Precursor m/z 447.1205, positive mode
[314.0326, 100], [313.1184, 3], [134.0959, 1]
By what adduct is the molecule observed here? [M+H]+
Deduce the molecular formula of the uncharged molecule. C24H19ClN4O3
Precursor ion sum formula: C24H20ClN4O3+
MS2 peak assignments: 314.0326 C15H9ClN3O3+
RDB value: 17
Structure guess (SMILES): O=C(Cn1cccc(-c2nc(-c3ccc(Cl)cc3)no2)c1=O)N1CCCc2ccccc21
Instrument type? Orbitrap ID-X
Which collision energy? 20% (normalized)
